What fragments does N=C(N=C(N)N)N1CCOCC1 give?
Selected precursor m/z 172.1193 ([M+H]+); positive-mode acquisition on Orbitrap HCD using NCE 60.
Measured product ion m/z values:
42.034 (287) <C2H4N+>
43.029 (612) <CH3N2+>
44.049 (71) <C2H6N+>
45.033 (26) <C2H5O+>
60.055 (477) <CH6N3+>
68.024 (291) <C2H2N3+>
69.044 (999) <C3H5N2+>
70.065 (192) <C4H8N+>
85.051 (259) <C2H5N4+>
86.060 (42) <C4H8NO+>
88.075 (320) <C4H10NO+>
113.071 (277) <C5H9N2O+>
130.097 (27)
